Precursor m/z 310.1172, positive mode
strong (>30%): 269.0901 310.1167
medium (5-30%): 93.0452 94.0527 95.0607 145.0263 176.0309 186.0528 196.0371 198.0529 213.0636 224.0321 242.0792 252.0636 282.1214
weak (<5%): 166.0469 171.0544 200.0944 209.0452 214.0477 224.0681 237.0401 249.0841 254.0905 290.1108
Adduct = [M+H]+
Formula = C15H14F3N3O
Smiles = CCN(C(=O)c1ccnc(C)n1)c1ccc(C(F)(F)F)cc1
Name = N-ethyl-2-methyl-N-[4-(trifluoromethyl)phenyl]pyrimidine-4-carboxamide
Instrument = Bruker timsTOF Pro 2
Collision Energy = 20/40/60 eV combined
Ccs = 170.1
